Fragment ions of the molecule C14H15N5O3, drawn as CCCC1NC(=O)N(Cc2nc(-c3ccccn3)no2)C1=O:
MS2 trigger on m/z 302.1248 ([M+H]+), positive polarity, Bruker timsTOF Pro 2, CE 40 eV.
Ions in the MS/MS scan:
72.081	9
78.034	36
84.081	58
85.040	7
98.061	7
103.018	7
105.045	48
120.056	100
121.040	4
125.064	10
127.087	81
160.040	4
188.034	6
203.057	4
CCS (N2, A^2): 176.1
